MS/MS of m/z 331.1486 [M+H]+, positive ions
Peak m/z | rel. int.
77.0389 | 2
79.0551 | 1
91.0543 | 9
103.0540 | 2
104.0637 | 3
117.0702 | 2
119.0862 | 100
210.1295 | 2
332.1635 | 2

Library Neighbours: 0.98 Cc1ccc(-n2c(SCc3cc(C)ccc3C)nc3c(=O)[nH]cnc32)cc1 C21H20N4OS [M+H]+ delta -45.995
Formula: C18H22N2O2S
Groups: aniline nitrogen; sulfonamide; benzene ring
Smiles: Cc1ccc(CNc2cccc(S(=O)(=O)NC3CC3)c2)cc1C
Instrument: Bruker timsTOF Pro 2
Collision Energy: stepped 20/40/60 eV
Ccs: 200.4
